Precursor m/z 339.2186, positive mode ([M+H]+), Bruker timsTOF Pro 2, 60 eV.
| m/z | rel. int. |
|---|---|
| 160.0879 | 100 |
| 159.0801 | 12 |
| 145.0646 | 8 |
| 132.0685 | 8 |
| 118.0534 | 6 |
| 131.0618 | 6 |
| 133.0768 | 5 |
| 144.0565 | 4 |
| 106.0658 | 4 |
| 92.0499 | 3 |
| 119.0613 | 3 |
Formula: C20H26N4O
Smiles: Cc1nn(C)c2ncc(CN(Cc3ccccc3)CC(C)(C)O)cc12
